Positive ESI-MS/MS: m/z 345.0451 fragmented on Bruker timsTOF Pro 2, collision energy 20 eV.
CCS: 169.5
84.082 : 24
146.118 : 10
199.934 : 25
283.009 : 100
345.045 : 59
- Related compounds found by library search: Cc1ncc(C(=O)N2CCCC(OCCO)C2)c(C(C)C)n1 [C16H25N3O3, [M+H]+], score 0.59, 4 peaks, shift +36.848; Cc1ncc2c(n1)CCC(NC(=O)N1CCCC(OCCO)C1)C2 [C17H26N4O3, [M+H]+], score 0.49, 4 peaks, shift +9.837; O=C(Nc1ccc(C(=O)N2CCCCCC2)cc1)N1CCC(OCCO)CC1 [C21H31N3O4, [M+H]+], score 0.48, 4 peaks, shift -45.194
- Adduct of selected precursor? [M+H]+
- Molecular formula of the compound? C13H17BrN2O4
- m/z 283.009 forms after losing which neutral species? C2H6O2
- Any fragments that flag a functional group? 84.082 = tetrahydropyridinium (piperidine type)
- What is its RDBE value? 6
- SMILES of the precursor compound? O=C(c1c[nH]c(=O)c(Br)c1)N1CCCC(OCCO)C1
- Title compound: 3-bromo-5-[3-(2-hydroxyethoxy)piperidine-1-carbonyl]-1,2-dihydropyridin-2-one
